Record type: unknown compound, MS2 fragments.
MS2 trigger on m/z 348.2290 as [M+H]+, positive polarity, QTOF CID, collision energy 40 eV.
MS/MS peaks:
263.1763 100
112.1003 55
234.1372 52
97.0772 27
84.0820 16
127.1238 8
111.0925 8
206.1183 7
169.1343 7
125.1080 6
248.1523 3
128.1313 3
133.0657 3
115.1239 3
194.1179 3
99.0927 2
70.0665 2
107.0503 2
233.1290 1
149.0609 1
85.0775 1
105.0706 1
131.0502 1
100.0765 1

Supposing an [M+H]+ ion, M works out to 348.2290 - 1.0073 = 347.2217 Da.
Searched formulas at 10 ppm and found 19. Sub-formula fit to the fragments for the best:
C12H29N9OS +0.4 ppm, 80%
C19H29N3O3 +2.4 ppm, 99%
C14H30ClN7O +4.9 ppm, 96%
C13H30N7O2P +5.4 ppm, 94%
C12H26FN9O2 +6.8 ppm, 94%
Consensus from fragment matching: C19H29N3O3 (+2.4 ppm error, RDBE 7).
Reading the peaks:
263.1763 C15H23N2O2+, loss of C4H7NO
234.1372 C13H18N2O2+, loss of C6H12NO
206.1183 C12H16NO2+, loss of C7H14N2O
169.1343 C9H17N2O+, loss of C10H13NO2
127.1238 C7H15N2+, loss of C12H15NO3
112.1003 C6H12N2+, loss of C13H18NO3
111.0925 C6H11N2+, loss of C13H19NO3
97.0772 C5H9N2+, loss of C14H21NO3
84.0820 C5H10N+, loss of C14H20N2O3
Putative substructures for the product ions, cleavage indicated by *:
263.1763 *C(C)N1CCN(CC(O)COc2ccccc2)CC1
234.1372 *N1CCN(CC(O)COc2ccccc2)CC1
127.1238 *CN1CCN(C(*)C)CC1
112.1003 *C(C)N1CCN(*)CC1
Spectrum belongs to N-cyclopropyl-2-[4-(2-hydroxy-3-phenoxypropyl)piperazin-1-yl]propanamide (C19H29N3O3); structure given as CC(C(=O)NC1CC1)N1CCN(CC(O)COc2ccccc2)CC1.
